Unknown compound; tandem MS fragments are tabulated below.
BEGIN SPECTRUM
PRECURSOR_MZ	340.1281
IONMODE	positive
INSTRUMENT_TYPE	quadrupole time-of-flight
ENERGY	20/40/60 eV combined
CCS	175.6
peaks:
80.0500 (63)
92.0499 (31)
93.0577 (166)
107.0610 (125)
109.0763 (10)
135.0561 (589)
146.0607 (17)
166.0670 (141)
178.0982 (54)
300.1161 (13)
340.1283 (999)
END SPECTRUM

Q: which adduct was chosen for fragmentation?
[M+H]+
What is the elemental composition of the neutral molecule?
C16H16F3N3O2
Molecular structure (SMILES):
O=C(NCCOc1ccccc1C(F)(F)F)NCc1ccncc1
Best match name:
1-[(pyridin-4-yl)methyl]-3-{2-[2-(trifluoromethyl)phenoxy]ethyl}urea
